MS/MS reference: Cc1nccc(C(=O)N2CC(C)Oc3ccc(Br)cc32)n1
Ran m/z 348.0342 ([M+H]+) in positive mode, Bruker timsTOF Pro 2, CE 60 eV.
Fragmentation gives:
> 30 % at m/z 197.956 [C7H5BrNO+] 171.080 94.053 [C5H6N2+] 93.045 [C5H5N2+].
5–30 % at m/z 240.113 [C14H14N3O+] 199.051 185.072 95.060 [C5H7N2+].
Ion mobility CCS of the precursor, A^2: 170.4
